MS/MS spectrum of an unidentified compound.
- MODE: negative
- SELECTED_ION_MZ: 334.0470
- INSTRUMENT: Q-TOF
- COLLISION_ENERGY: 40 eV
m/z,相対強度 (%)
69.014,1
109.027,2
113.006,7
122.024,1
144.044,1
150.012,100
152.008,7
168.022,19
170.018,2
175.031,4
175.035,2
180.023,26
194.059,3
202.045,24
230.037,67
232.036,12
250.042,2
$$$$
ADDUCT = [M-H]-
FORMULA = C14H13ClF3NO3
GROUPS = carboxylic acid; amide; benzene ring; pyrrolidine; trifluoromethyl; aryl chloride
SMILES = Cc1cc(C(=O)N2CC(C(=O)O)C(C(F)(F)F)C2)ccc1Cl
NAME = (3S,4S)-1-(4-chloro-3-methylbenzoyl)-4-(trifluoromethyl)pyrrolidine-3-carboxylic acid
